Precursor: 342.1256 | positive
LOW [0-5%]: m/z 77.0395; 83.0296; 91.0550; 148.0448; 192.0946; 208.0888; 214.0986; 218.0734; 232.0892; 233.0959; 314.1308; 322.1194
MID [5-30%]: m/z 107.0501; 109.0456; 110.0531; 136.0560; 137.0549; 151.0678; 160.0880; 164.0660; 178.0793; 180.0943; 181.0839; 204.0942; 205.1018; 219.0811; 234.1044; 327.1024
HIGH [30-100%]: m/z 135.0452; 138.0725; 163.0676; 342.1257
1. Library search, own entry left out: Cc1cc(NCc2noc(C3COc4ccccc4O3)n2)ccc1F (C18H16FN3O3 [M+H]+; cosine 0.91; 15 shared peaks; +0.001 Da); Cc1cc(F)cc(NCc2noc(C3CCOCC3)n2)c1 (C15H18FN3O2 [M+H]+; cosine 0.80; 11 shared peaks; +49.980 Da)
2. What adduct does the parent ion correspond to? [M+H]+
3. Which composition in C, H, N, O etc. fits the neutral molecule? C18H16FN3O3
4. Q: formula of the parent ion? C18H17FN3O3+
5. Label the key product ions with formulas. 180.0943 C9H11FN3+, 138.0725 C8H9FN+, 136.0560 C8H7FN+
6. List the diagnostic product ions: 109.0456 = fluorobenzyl
7. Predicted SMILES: Cc1cc(F)cc(NCc2noc(C3COc4ccccc4O3)n2)c1
8. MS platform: Bruker timsTOF Pro 2
9. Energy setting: 20/40/60 eV combined
10. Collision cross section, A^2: 179.6
